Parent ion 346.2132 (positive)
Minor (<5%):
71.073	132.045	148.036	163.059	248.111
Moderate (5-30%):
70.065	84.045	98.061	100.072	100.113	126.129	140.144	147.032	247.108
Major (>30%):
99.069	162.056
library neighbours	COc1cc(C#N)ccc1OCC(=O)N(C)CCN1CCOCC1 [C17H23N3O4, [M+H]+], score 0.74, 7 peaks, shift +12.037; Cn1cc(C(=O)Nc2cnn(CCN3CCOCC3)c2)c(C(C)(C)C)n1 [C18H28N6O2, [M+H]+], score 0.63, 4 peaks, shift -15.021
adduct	[M+H]+
formula	C19H27N3O3
fragments	162.056 C9H8NO2+; 147.032 C8H5NO2+; 126.129 C8H16N+; 100.113 C6H14N+; 99.069 C5H9NO+
smiles	COc1cc(C#N)ccc1OCC(=O)NCC(C)N1CCC(C)CC1
name	2-(4-cyano-2-methoxyphenoxy)-N-[2-(4-methylpiperidin-1-yl)propyl]acetamide
instrument	Bruker timsTOF Pro 2
collision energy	40 eV
ccs	191.7
